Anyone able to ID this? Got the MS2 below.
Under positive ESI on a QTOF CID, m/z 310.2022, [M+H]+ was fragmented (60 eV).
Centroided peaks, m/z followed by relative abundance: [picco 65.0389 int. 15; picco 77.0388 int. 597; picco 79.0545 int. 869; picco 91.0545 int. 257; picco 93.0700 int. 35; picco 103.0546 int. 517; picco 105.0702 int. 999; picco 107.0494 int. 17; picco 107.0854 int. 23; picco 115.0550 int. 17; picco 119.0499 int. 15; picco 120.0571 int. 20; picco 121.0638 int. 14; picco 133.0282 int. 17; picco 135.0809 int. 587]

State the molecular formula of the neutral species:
C17H27NO4
Molecular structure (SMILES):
CCOCc1cc(CN2CC(OC)CC2CO)ccc1OC
